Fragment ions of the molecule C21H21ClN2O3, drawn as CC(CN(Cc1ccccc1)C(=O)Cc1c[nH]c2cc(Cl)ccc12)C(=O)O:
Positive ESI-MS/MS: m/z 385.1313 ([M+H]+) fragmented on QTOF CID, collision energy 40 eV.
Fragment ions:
164.027 999
91.055 951
254.074 522
219.104 285
218.097 253
120.081 130
240.058 65
192.022 51
194.119 49
176.108 42
86.061 31
Collision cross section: 191.1
